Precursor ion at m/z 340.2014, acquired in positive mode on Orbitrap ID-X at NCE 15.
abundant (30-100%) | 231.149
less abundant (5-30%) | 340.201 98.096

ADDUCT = [M+H]+
NEUTRAL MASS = 339.1947
CANDIDATE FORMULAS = C17H29ClF3N (+0.2 ppm), C12H29N5O4S (+0.3 ppm), C20H25N3O2 (-1.6 ppm), C11H27FN7O2P (-2.0 ppm); 14 CHNOPSFCl formulas within 5 ppm
FORMULA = C20H25N3O2
RDBE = 10
SMILES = Cc1cccc(OCC2CCCN(C(=O)NCc3ccccc3)C2)n1
